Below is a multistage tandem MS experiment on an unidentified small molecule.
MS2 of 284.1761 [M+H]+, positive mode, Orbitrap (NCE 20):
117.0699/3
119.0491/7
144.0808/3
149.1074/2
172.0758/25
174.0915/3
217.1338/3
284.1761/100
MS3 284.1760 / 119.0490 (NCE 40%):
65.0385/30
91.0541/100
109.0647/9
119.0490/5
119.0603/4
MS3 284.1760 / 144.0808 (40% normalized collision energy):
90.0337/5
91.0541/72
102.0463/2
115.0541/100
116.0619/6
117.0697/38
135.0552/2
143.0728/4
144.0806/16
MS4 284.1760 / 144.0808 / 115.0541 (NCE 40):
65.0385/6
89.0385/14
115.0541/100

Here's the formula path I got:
C17H22N3O+, minus C7H12N2O gives C10H10N+, minus CH3N gives C9H7+
Formula	C17H21N3O
Smiles	Cc1ccc(-c2nc(CN3CC4CNCC4C3)co2)cc1
